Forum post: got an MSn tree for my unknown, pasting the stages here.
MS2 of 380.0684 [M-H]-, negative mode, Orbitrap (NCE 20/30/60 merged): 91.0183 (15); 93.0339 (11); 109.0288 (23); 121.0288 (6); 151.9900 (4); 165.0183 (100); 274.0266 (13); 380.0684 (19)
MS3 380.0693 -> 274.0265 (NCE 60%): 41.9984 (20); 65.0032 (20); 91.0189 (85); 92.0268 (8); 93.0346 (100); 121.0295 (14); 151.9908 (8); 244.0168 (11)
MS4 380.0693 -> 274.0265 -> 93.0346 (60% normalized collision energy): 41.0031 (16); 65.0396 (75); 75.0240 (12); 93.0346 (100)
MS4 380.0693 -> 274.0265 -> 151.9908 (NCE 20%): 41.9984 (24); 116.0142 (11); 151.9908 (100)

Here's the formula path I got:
C21H15ClNO4- -(C7H6O)-> C14H9ClNO3- -(C8H4ClNO2)-> C6H5O-
C21H15ClNO4- -(C7H6O)-> C14H9ClNO3- -(C7H6O2)-> C7H3ClNO-
formula: C21H16ClNO4
smiles: c1(C(=O)Nc2ccc(Cl)cc2C(O)c2ccccc2)ccc2c(c1)OCO2
